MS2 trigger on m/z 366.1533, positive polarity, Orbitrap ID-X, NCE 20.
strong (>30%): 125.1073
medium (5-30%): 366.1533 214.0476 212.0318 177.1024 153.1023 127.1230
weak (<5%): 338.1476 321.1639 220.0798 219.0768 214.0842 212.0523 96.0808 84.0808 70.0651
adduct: [M+H]+
formula: C17H18F3N5O
smiles: O=C(c1cn(-c2ccccc2C(F)(F)F)nn1)N1CCN2CCCC2C1
